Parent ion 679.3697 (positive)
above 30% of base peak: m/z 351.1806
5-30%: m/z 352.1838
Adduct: [2M+Na]+
Assigned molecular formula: C18H24N4O2
Instrument: Bruker timsTOF Pro 2
CE: 20/40/60 eV combined
CCS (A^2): 265.7
